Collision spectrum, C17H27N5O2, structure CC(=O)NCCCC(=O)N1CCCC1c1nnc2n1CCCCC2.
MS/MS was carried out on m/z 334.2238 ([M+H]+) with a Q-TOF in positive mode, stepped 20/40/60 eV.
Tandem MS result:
moz = 334.224; rel_int = 100; assignment = C17H28N5O2+
moz = 138.104; rel_int = 54; assignment = C7H12N3+
moz = 86.061; rel_int = 21; assignment = C4H8NO+
moz = 207.161; rel_int = 15; assignment = C11H19N4+
moz = 190.135; rel_int = 9; assignment = C11H16N3+
moz = 96.056; rel_int = 4; assignment = C4H6N3+
moz = 275.191; rel_int = 3
moz = 274.203; rel_int = 3; assignment = C15H24N5+
Ion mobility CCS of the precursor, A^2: 177.3
